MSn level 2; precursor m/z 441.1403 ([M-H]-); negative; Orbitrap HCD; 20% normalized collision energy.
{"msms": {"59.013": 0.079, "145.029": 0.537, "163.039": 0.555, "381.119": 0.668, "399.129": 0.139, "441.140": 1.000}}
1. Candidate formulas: C20H26O11 (+0.1 ppm), C15H29F3O9S (-1.9 ppm), C24H24ClF5 (-2.5 ppm), C14H22ClF3N8O3 (+4.6 ppm); 121 CHNOPSFCl formulas within 5 ppm
2. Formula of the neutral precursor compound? C20H26O11
3. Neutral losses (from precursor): C2H2O (ketene) to 399.129; C2H4O2 (acetic acid) to 381.119
4. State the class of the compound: Lipids and lipid-like molecules / Glycerolipids
5. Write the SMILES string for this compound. CC(=O)OCC(COC(=O)C=Cc1ccc(O)cc1)OC1OC(CO)C(O)C(O)C1O
6. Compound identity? Regaloside B
7. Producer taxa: Lilium regale, Lilium mackliniae, Lilium brownii, Lilium auratum
